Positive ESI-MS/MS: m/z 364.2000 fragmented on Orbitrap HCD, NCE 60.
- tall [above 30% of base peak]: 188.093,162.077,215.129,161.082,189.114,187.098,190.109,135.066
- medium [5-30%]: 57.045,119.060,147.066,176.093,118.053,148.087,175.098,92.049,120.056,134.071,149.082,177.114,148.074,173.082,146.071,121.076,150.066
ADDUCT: [M+H]+
NEUTRAL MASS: 363.1920
FORMULA: C18H21N9
PRECURSOR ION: C18H22N9+
FRAGMENTS: 215.129 C12H15N4+, 190.109 C9H12N5+, 189.114 C10H13N4+, 188.093 C9H10N5+, 187.098 C10H11N4+, 162.077 C7H8N5+, 161.082 C8H9N4+, 135.066 C6H7N4+
SMILES: Cc1cc2c(N3CCCN(c4ccc5nnc(C)n5n4)CC3)nccn2n1
